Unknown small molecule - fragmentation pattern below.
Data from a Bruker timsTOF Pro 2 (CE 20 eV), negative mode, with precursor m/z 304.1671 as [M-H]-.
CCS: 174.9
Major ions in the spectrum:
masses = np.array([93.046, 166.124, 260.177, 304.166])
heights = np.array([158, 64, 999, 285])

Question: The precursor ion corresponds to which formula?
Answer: C16H22N3O3-
Question: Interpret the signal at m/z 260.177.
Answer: C15H22N3O-
Question: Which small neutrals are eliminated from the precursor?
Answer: CO2 (carbon dioxide) to 260.177
Question: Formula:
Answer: C16H23N3O3
Question: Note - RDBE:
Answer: 7
Question: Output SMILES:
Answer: CC(C)NC(=O)C1CCCC(Nc2cccc(C(=O)O)n2)C1
